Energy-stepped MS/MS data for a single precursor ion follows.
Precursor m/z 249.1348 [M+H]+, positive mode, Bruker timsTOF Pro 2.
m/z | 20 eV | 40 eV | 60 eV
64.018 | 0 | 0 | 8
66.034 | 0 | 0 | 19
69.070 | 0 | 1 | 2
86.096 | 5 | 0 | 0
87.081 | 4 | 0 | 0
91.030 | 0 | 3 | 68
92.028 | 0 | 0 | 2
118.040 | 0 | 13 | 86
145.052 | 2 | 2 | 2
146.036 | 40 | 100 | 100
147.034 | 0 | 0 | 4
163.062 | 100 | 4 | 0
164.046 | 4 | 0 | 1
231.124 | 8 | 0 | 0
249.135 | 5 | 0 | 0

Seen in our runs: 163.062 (C7H7N4O+) tops the low-energy scan, 146.036 (C7H4N3O+) tops the high-energy scan.
Q: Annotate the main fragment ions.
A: 163.062 C7H7N4O+, 146.036 C7H4N3O+, 118.040 C6H4N3+, 66.034 C4H4N+
Q: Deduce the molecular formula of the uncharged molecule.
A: C12H16N4O2
Q: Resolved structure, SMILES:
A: CC(O)C(C)(C)NC(=O)c1cn2cccnc2n1
